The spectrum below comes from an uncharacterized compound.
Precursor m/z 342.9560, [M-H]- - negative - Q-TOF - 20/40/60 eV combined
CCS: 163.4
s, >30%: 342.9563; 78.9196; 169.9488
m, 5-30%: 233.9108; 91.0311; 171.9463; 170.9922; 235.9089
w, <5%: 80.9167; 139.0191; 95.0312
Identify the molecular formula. C12H10BrFN2O2S. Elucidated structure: O=S(=O)(Cc1cccc(F)c1)Nc1ncccc1Br.
